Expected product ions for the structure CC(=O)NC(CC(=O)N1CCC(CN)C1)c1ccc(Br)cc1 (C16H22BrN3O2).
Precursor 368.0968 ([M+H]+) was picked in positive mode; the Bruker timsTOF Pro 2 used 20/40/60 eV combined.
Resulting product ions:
[84.082,15],[101.108,54],[102.047,19],[112.077,9],[127.087,55],[130.042,5],[143.118,9],[168.966,10],[180.965,29],[183.976,93],[197.992,8],[208.960,78],[225.987,27],[267.997,21],[309.060,51],[368.097,100]
CCS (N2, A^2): 182.1
